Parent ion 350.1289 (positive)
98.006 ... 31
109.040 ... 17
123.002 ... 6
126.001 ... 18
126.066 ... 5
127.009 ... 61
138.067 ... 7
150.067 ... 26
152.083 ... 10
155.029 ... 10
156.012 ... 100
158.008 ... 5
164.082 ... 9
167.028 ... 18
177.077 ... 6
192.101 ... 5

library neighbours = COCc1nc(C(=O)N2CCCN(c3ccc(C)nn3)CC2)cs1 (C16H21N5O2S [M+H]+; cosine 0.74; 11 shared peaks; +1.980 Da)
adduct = [M+H]+
candidate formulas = C15H19N5O3S (+2.2 ppm), C11H18F2N7O2P (-3.3 ppm), C18H15F4N3 (+4.0 ppm), C11H21ClN7O2P (+9.6 ppm); 79 CHNOPSFCl formulas within 10 ppm
formula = C15H19N5O3S
fragments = 156.012 C6H6NO2S+, 150.067 C7H8N3O+, 98.006 C4H4NS+
groups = amide, methoxy, piperazine, thiazole, pyrimidine
smiles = COCc1nc(C(=O)N2CCN(c3nccc(OC)n3)CC2)cs1
instrument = Bruker timsTOF Pro 2
collision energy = 60 eV
ccs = 173.0
